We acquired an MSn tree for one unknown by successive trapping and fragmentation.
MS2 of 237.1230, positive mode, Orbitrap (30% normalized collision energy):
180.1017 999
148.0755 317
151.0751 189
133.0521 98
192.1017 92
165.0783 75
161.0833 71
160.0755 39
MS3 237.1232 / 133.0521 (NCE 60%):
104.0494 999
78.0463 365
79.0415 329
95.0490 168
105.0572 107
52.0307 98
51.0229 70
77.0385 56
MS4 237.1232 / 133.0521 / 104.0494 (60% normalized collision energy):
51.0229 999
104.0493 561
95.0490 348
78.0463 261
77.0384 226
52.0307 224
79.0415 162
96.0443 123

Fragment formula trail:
C12H17N2O3+, minus C4H10NO2 gives C8H7NO+, minus CHO gives C7H6N+
Q: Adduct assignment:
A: [M+H-H2O]+
Q: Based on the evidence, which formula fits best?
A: C12H18N2O4
Q: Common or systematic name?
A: midodrine
Q: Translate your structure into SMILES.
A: c1(OC)ccc(OC)cc1C(O)CNC(=O)CN
